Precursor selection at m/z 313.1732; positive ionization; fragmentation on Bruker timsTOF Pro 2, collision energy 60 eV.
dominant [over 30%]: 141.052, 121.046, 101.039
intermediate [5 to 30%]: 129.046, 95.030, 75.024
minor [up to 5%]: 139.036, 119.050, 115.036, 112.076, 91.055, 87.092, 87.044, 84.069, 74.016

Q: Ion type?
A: [M+H]+
Q: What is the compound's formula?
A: C16H22F2N2O2
Q: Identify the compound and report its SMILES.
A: CC(c1ccc(F)cc1F)N1CCN(CCCC(=O)O)CC1
